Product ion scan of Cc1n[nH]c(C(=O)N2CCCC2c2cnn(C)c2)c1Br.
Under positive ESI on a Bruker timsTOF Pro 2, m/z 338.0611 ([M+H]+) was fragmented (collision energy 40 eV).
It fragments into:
-----
  (70.0652,0.24)
  (77.0380,0.13)
  (80.0263,0.05)
  (91.0551,0.03)
  (93.0583,0.06)
  (94.0647,0.25)
  (95.0608,0.16)
  (108.0828,0.03)
  (120.0685,0.06)
  (135.0916,0.71)
  (186.9516,1.00)
-----
Ion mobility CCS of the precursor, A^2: 163.1
